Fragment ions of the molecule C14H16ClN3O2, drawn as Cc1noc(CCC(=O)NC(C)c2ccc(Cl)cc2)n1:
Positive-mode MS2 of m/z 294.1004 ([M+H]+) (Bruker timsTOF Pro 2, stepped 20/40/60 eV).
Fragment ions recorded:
# abundant, above 30% of base peak
103.0542 [C8H7+] 139.0311 [C8H8Cl+]
# less abundant, 5-30%
77.0382 [C6H5+] 156.0766 [C6H10N3O2+]
# low abundance, below 5%
102.0463 [C8H6+]
